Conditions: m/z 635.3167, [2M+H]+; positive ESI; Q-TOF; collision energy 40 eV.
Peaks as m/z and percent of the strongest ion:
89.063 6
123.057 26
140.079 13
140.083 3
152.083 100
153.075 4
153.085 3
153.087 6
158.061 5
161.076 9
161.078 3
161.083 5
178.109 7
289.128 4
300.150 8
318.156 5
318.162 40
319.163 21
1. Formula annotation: C17H20FN3O2
2. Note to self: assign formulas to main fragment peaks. 161.076 C11H10F+
3. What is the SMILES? Cc1cc(CC(=O)NCC2CCOC2c2ccc(F)cc2)n[nH]1
